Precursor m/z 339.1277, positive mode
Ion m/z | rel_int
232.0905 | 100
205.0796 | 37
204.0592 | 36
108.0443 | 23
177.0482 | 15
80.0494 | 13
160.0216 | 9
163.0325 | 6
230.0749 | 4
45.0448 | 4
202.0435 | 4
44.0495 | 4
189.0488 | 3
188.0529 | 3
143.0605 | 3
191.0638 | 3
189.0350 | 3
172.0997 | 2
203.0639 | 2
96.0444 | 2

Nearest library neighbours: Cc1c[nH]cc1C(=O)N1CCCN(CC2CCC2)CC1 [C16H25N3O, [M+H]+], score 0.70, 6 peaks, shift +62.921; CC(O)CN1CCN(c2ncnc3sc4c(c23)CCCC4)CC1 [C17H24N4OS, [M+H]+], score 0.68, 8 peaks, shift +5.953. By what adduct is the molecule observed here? [M+H]+. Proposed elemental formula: C18H18N4OS. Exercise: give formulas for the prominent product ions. 232.0905 C12H14N3S+; 204.0592 C10H10N3S+; 108.0443 C6H6NO+. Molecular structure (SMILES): c1cnc2c(c1)CN(c1ncnc3sc4c(c13)CCCC4)CCO2. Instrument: Orbitrap ID-X. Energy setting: NCE 60.
